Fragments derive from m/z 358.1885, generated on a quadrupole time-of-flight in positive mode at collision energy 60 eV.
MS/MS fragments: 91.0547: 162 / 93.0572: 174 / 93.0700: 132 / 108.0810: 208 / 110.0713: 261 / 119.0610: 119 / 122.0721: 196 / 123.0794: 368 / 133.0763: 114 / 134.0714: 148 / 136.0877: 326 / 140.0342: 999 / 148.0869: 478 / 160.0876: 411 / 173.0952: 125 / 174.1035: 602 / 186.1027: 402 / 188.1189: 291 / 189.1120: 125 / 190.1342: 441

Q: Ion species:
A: [M+H]+
Q: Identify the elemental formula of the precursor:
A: C18H24N5O3+
Q: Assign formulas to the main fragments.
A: 190.1342 C11H16N3+, 186.1027 C11H12N3+, 174.1035 C10H12N3+, 160.0876 C9H10N3+, 148.0869 C8H10N3+, 140.0342 C6H6NO3+, 136.0877 C7H10N3+, 123.0794 C8H11O+
Q: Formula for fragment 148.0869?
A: C8H10N3+
Q: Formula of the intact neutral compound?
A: C18H23N5O3
Q: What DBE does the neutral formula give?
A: 10
Q: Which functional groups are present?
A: amide; methoxy; pyrrolidine
Q: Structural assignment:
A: COCc1nc(C(=O)N2CC(c3nc(C4CC4)n[nH]3)C(C3CC3)C2)co1
